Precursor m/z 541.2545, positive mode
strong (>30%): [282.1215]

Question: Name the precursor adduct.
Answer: [2M+Na]+
Question: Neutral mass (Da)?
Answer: 259.1321
Question: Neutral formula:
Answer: C14H17N3O2
Question: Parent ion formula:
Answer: C28H34N6NaO4+
Question: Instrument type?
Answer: Bruker timsTOF Pro 2
Question: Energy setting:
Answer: 20 eV
Question: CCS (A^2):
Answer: 246.8
